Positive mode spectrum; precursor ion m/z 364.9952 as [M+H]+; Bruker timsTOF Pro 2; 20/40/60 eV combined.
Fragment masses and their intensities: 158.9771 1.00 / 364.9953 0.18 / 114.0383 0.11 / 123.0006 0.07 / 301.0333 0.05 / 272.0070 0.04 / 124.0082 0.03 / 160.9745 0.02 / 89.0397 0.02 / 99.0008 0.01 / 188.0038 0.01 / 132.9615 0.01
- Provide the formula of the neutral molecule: C13H14Cl2N2O2S2
- Translate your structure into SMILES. Cc1cnc(CCNS(=O)(=O)Cc2ccc(Cl)cc2Cl)s1
